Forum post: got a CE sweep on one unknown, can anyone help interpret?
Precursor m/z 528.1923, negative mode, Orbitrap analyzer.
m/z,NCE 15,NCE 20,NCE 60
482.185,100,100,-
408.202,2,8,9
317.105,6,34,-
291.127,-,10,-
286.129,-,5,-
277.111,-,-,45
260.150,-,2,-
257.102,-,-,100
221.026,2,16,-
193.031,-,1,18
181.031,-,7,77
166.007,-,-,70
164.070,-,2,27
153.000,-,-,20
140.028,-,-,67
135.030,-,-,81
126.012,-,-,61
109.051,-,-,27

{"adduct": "[M+HCOO]-", "formula": "C24H29N5O4S", "class": "Benzenoids > Benzene and substituted derivatives > Benzoic acids and derivatives", "smiles": "CCOC(=O)c1ccc(NC(=O)CSc2cc(N3CCC(C(=O)NC4CC4)CC3)ncn2)cc1", "name": "ETHYL 4-[2-({6-[4-(CYCLOPROPYLCARBAMOYL)PIPERIDIN-1-YL]PYRIMIDIN-4-YL}SULFANYL)ACETAMIDO]BENZOATE"}
